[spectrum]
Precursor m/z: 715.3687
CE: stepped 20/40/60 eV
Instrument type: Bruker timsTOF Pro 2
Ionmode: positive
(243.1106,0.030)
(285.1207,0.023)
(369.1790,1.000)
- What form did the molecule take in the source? [2M+Na]+
- Give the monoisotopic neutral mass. 346.1893
- Formula: C19H26N2O4
- Identify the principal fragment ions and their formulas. 369.1790 C19H26N2NaO4+
- Predicted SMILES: CN1C(=O)C(C)(C)COc2ccc(NC(=O)CC3(O)CCCC3)cc21
